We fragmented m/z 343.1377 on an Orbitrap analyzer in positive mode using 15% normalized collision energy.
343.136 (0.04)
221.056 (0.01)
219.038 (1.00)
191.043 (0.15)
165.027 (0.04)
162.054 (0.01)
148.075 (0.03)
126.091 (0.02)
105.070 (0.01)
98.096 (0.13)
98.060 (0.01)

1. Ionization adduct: [M+H]+
2. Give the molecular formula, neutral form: C15H17F3N4O2
3. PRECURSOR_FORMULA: C15H18F3N4O2+
4. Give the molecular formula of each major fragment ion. 219.038 C8H6F3N2O2+, 191.043 C7H6F3N2O+, 98.096 C6H12N+
5. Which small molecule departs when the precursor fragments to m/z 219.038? C7H12N2
6. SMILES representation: CC(C(=O)NC1(C#N)CCCCC1)n1nc(C(F)(F)F)ccc1=O
